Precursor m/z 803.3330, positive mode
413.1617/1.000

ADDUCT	[2M+Na]+
NEUTRAL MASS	390.1726
FORMULA	C19H26N4O3S
PRECURSOR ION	C38H52N8NaO6S2+
INSTRUMENT	Bruker timsTOF Pro 2
COLLISION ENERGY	60 eV
CCS	289.2
